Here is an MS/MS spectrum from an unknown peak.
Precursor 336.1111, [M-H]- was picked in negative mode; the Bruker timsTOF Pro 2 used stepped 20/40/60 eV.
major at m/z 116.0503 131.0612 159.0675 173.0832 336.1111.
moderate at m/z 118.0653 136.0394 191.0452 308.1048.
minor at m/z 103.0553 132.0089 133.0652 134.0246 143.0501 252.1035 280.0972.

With [M-H]- as the ion type, we get M = 336.1111 + 1.0073 = 337.1184.
Accurate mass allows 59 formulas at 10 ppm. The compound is C17H15N5O3 (+2.6 ppm, 13 rings plus double bonds).
Reading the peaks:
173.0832 C9H9N4-, loss of C8H5NO3
159.0675 C8H7N4-, loss of C9H7NO3
136.0394 C7H6NO2-, loss of C10H8N4O
118.0653 C8H8N-, loss of C9H6N4O3
116.0503 C8H6N-, loss of C9H8N4O3
Pretty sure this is Cc1ccccc1-c1nnn(CC(=O)Nc2ccc3c(c2)OCO3)n1 - formula checks out as C17H15N5O3.
